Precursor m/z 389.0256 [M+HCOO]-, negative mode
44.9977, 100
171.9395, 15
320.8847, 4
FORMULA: C15H13BrN4O
PRECURSOR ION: C16H14BrN4O3-
FRAGMENTS: 171.9395 C5H3BrNO-
GROUPS: nitrile; pyridine; pyrrolidine; aryl bromide
SMILES: N#Cc1cc(N2CCC(Oc3ccncc3Br)C2)ccn1
INSTRUMENT: Orbitrap ID-X
COLLISION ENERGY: 15% (normalized)
